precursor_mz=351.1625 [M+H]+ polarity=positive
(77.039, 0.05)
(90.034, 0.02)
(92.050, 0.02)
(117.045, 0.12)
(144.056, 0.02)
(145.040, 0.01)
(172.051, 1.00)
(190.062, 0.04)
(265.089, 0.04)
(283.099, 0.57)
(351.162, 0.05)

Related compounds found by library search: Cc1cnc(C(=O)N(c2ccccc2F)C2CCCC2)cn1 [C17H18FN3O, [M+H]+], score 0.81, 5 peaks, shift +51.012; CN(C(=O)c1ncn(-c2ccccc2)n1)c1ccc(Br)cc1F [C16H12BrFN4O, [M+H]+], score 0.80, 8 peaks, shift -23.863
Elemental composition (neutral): C20H19FN4O
Assign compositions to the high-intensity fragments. 283.099 C15H12FN4O+, 265.089 C15H10FN4+, 172.051 C9H6N3O+
Output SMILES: O=C(c1ncn(-c2ccccc2)n1)N(c1cccc(F)c1)C1CCCC1
Which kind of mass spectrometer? Bruker timsTOF Pro 2
Which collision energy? 20/40/60 eV combined
Collision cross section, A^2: 181.1
